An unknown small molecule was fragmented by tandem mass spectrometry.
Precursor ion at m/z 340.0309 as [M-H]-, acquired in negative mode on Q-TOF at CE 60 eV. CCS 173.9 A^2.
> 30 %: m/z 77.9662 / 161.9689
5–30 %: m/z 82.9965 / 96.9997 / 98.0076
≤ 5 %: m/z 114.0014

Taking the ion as [M-H]-, the neutral mass is 340.0309 + 1.0073 = 341.0382 Da.
102 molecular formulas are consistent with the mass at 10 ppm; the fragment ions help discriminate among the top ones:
C11H13F2NO7S +0.3 ppm, 100%
C9H16ClN5O3S2 -0.4 ppm, 100%
C14H10ClF2N3O3 +0.9 ppm, 100%
C14H15NO5S2 -2.9 ppm, 100%
Parsimony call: C14H15NO5S2 (-2.9 ppm, RDBE 8) beats C11H13F2NO7S, which covers the fragments equally but needs more heteroatom kinds.
My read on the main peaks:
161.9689 C4H4NO2S2-, loss of C10H10O3
82.9965 C4H3S-, loss of C10H11NO5S
77.9662 NO2S-, loss of C14H14O3S
Likely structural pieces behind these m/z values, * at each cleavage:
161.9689 *NS(=O)(=O)c1ccsc1
82.9965 *c1ccsc1
77.9662 *NS(*)(=O)=O
Name: 3-(4-methoxyphenyl)-3-(thiophene-3-sulfonamido)propanoic acid; Formula: C14H15NO5S2; SMILES: COc1ccc(C(CC(=O)O)NS(=O)(=O)c2ccsc2)cc1
